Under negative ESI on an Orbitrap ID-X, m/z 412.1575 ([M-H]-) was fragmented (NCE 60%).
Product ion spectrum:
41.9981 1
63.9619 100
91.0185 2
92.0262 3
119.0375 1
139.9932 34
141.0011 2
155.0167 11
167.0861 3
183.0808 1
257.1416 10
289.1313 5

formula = C23H27NO4S
smiles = CC1(CNC(=O)c2cccc(S(=O)(=O)Cc3ccccc3)c2)CCOC1C1CC1
